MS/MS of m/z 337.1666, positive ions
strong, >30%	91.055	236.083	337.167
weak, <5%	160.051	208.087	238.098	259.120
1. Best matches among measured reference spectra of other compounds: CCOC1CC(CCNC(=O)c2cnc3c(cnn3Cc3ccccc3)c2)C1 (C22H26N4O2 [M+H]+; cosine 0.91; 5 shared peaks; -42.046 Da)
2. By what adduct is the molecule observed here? [M+H]+
3. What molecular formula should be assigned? C19H20N4O2
4. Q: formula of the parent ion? C19H21N4O2+
5. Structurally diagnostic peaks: 91.055 = benzyl/tropylium
6. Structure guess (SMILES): O=C(NCC1CCCO1)c1cnc2c(cnn2Cc2ccccc2)c1
7. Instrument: Bruker timsTOF Pro 2
8. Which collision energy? 20/40/60 eV combined
9. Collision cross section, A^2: 187.5
